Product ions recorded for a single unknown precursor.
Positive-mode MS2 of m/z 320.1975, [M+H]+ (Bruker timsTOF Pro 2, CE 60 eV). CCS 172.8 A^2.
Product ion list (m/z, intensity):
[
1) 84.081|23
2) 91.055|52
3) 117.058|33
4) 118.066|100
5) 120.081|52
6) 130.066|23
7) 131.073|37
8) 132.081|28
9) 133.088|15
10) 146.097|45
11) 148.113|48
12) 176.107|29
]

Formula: C17H25N3O3
Smiles: O=C(NCc1ccccc1N1CCOCC1)N1CCCC(O)C1
